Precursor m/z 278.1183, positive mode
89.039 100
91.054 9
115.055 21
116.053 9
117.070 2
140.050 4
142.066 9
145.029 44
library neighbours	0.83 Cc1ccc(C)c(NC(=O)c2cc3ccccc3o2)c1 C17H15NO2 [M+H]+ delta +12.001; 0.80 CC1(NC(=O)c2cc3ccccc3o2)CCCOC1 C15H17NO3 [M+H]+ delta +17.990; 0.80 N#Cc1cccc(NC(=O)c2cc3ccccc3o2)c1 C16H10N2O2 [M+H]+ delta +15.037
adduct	[M+H]+
candidate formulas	C9H17FN5O2P (+2.3 ppm), C18H15NO2 (+2.7 ppm), C10H16F5NO2 (+3.3 ppm), C10H19F4NOS (-4.8 ppm), C12H17F2NO4 (-5.6 ppm); 23 CHNOPSFCl formulas within 10 ppm
formula	C18H15NO2
fragments	145.029 C9H5O2+, 115.055 C9H7+, 89.039 C7H5+
diagnostic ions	91.054 = benzyl/tropylium
smiles	O=C(c1cc2ccccc2o1)N1CCc2ccccc2C1
name	2-(1-benzofuran-2-carbonyl)-1,2,3,4-tetrahydroisoquinoline
instrument	Bruker timsTOF Pro 2
collision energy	60 eV
ccs	164.3
